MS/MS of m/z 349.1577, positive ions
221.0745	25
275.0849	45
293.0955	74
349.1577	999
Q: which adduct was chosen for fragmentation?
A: [M+H]+
Q: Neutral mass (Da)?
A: 348.1508
Q: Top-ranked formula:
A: C18H24N2O3S
Q: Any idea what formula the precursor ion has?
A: C18H25N2O3S+
Q: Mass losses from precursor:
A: C4H8 (butene) to 293.0955
Q: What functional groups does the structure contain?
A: ester; thiophene; pyrimidine
Q: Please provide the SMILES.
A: CCCCOC(=O)C(C)n1cnc2sc3c(c2c1=O)CCC(C)C3
Q: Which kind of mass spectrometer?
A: Orbitrap ID-X
Q: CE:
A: NCE 20%
